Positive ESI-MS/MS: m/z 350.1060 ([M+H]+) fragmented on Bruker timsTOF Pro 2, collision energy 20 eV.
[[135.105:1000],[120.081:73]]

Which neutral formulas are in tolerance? C17H19NO5S (+0.9 ppm), C17H17ClFN3O2 (-1.7 ppm), C14H20FNO6S (-2.3 ppm), C10H14ClF2N9O (+2.7 ppm), C9H24ClN5O3S2 (-6.3 ppm); 84 CHNOPSFCl formulas within 10 ppm. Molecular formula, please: C17H19NO5S. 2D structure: CCc1ccccc1N(C)S(=O)(=O)c1ccc(OCC(=O)O)cc1.
